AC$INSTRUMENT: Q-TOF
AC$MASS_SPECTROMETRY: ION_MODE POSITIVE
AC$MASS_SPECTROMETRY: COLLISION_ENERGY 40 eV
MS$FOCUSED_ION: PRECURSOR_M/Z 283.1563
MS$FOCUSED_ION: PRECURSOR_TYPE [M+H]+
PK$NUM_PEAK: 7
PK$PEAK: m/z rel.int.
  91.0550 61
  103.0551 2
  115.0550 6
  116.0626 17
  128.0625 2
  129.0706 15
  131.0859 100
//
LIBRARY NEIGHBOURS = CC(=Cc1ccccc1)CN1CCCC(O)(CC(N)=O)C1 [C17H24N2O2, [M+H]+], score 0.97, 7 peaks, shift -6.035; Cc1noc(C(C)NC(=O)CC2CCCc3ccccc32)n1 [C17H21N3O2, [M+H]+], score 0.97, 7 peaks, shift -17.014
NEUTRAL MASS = 282.1481
CANDIDATE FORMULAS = C14H23N2O2P (-2.4 ppm), C16H18N4O (+3.4 ppm), C9H15FN10 (+8.9 ppm), C13H24F2O2S (+8.9 ppm); 20 CHNOPSFCl formulas within 10 ppm
FORMULA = C16H18N4O
FRAGMENTS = 131.0859 C10H11+, 129.0706 C10H9+, 116.0626 C9H8+, 115.0550 C9H7+, 91.0550 C7H7+
SMILES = Cc1ccccc1C1(C(=O)N2CC(n3cncn3)C2)CC1
